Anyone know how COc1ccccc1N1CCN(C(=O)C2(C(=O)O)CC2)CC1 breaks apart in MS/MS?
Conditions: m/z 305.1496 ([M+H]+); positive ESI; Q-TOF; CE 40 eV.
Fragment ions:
mz,intensity,formula
95.013,38,C5H3O2+
113.024,36,C5H5O3+
118.065,15,C8H8N+
120.045,19,C7H6NO+
121.052,15,C7H7NO+
136.076,10,C8H10NO+
138.055,13,C7H8NO2+
150.092,87,C9H12NO+
182.082,13,C9H12NO3+
190.111,50,C11H14N2O+
193.134,100,C11H17N2O+
219.114,8,C12H15N2O2+
